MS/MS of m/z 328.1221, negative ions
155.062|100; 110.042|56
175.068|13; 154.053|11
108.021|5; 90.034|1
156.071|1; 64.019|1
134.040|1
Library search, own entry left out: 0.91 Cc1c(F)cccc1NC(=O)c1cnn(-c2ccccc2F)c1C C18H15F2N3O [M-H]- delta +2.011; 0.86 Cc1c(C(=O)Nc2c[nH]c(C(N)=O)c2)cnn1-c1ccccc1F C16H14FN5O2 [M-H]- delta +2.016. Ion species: [M-H]-. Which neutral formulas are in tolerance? C16H16FN5O2 (+1.7 ppm), C12H24FNO6S (-4.4 ppm), C11H16F5N5O (+5.7 ppm), C11H22F2N3O4P (-6.8 ppm), C9H21FN5O5P (+8.9 ppm); 45 CHNOPSFCl formulas within 10 ppm. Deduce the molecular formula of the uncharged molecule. C16H16FN5O2. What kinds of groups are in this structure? amide; alcohol; benzene ring; pyrazole; aryl fluoride. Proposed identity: 1-(2-fluorophenyl)-N-[1-(2-hydroxyethyl)-1H-pyrazol-4-yl]-5-methyl-1H-pyrazole-4-carboxamide. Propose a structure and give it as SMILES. Cc1c(C(=O)Nc2cnn(CCO)c2)cnn1-c1ccccc1F. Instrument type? Bruker timsTOF Pro 2. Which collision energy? 40 eV. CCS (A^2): 185.1.
